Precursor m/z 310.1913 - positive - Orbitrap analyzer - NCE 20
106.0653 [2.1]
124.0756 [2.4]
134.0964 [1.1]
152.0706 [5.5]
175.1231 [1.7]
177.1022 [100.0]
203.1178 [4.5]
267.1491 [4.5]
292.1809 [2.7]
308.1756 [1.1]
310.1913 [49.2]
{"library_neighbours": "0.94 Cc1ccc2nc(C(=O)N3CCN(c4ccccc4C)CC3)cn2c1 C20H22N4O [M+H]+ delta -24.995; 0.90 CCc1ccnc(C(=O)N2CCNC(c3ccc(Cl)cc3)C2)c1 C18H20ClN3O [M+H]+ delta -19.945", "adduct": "[M+H]+", "candidate_formulas": "C19H23N3O (-0.3 ppm), C11H25ClFN7 (-1.2 ppm), C11H27N5O3S (+1.8 ppm), C14H23F4N3 (+3.9 ppm), C12H20FN9 (+4.7 ppm); 7 CHNOPSFCl formulas within 5 ppm", "formula": "C19H23N3O", "fragments": "267.1491 C17H19N2O+, 203.1178 C12H15N2O+, 177.1022 C10H13N2O+", "smiles": "CCc1cccnc1C(=O)N1CCN(c2cccc(C)c2)CC1"}
